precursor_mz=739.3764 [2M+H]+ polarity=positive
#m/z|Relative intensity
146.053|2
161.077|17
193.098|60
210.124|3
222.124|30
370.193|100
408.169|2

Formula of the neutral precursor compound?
C21H24FN3O2
Proposed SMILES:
CC1Cc2c(C(=O)N3CC=C(c4ccccc4F)CC3)nn(C)c2C(C)O1
Instrument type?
Bruker timsTOF Pro 2
Collision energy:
20/40/60 eV combined
Collision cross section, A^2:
272.5
